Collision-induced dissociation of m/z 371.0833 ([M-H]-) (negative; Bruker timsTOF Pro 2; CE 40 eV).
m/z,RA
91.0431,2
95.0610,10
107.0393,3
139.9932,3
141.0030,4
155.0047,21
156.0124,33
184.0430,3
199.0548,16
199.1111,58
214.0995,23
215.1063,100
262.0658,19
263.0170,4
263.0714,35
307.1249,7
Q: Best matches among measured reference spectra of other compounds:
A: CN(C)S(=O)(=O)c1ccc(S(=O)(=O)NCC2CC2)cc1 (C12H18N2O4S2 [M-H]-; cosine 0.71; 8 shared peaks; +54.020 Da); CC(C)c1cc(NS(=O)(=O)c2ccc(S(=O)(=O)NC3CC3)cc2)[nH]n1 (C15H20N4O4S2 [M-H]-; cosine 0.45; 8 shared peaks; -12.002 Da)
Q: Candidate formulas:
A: C18H17F4O2P (+0.9 ppm), C17H16N4O4S (+3.6 ppm), C14H20N4O4S2 (-5.4 ppm), C12H16F4N4O3S (+7.1 ppm); 154 CHNOPSFCl formulas within 10 ppm
Q: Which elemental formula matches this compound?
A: C14H20N4O4S2
Q: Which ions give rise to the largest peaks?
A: 263.0170 C8H11N2O4S2-, 262.0658 C12H12N3O2S-, 156.0124 C6H6NO2S-, 141.0030 C6H5O2S-, 95.0610 C5H7N2-
Q: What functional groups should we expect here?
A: sulfonamide; benzene ring; pyrazole
Q: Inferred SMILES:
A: Cc1nn(C)cc1CNS(=O)(=O)c1ccc(S(=O)(=O)N(C)C)cc1
